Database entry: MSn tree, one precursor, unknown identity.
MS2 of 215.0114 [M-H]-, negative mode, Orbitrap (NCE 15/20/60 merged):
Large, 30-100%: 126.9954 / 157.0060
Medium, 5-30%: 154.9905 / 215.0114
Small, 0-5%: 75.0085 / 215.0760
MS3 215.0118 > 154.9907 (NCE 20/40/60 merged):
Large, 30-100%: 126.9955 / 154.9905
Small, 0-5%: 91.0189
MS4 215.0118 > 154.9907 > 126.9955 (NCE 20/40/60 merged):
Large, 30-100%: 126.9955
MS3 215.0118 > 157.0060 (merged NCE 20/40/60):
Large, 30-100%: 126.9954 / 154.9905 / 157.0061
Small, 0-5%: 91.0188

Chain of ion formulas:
C9H8ClO4- -(C2H4O2)-> C7H4ClO2- -(CO)-> C6H4ClO-
C9H8ClO4- -(C2H2O2)-> C7H6ClO2-
FORMULA	C9H9ClO4
NAME	Cloxyfonac
SMILES	O=C(O)COc1ccc(Cl)cc1CO
